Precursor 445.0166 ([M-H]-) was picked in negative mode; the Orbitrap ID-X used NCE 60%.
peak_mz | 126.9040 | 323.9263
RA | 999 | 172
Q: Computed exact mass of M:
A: 446.0240
Q: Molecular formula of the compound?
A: C18H15IN4O2
Q: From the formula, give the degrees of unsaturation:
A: 13
Q: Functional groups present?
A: methoxy; benzene ring; pyridine; imidazole
Q: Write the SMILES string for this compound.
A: COc1cc2c(cc1I)ncc1[nH]c(=O)n(C(C)c3ccccn3)c12
